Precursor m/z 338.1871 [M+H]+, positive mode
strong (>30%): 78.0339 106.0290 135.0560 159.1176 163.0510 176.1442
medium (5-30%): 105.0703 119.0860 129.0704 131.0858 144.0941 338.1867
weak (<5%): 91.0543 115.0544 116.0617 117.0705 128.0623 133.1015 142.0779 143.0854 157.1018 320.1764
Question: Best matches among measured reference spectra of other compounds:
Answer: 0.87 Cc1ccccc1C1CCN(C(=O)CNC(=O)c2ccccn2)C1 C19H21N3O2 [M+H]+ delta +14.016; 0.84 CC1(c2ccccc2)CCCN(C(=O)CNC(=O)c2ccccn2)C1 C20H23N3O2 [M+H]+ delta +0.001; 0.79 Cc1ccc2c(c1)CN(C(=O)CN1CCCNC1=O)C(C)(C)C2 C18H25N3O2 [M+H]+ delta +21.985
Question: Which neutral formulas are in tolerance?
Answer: C20H23N3O2 (+2.4 ppm), C12H28ClN7S (-5.1 ppm), C15H23F4N3O (+6.2 ppm), C17H24F5N (-9.1 ppm); 30 CHNOPSFCl formulas within 10 ppm
Question: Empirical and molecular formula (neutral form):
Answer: C20H23N3O2
Question: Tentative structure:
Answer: Cc1ccc(C2CCCN2C(=O)CNC(=O)c2ccccn2)cc1C
Question: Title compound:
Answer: N-{2-[2-(3,4-dimethylphenyl)pyrrolidin-1-yl]-2-oxoethyl}pyridine-2-carboxamide
Question: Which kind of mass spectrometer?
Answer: Bruker timsTOF Pro 2
Question: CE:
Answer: 20/40/60 eV combined
Question: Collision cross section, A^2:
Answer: 180.5
